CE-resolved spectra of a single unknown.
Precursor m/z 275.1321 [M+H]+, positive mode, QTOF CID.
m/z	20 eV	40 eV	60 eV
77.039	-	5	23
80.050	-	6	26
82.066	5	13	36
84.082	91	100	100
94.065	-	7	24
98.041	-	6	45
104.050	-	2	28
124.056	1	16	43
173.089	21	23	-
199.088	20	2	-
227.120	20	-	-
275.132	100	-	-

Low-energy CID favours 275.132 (C11H17F2N4O2+), whereas high-energy CID favours 84.082 (C5H10N+).
- Write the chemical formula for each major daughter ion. 84.082 C5H10N+, 82.066 C5H8N+
- Based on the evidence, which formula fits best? C11H16F2N4O2
- SMILES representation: CCOC(=O)c1nnn(C2CCNCC2)c1C(F)F
- Name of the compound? ethyl 5-(difluoromethyl)-1-(piperidin-4-yl)-1H-1,2,3-triazole-4-carboxylate
